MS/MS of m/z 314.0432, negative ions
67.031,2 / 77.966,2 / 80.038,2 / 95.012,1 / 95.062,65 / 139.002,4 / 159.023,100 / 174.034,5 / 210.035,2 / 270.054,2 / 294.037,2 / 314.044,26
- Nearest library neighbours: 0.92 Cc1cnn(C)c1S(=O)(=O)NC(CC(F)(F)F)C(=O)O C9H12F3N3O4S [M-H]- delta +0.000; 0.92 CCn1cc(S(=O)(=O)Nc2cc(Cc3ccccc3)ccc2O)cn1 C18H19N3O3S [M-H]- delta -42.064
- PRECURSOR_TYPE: [M-H]-
- Possible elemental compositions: C9H12F3N3O4S (+1.3 ppm), C13H15FNO3PS (+3.3 ppm), C10H5F4N7O (+4.1 ppm); 72 CHNOPSFCl formulas within 10 ppm
- So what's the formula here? C9H12F3N3O4S
- Structure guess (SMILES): CCn1cc(S(=O)(=O)NC(CC(F)(F)F)C(=O)O)cn1
- MS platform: Bruker timsTOF Pro 2
- Which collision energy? stepped 20/40/60 eV
- CCS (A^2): 157.4
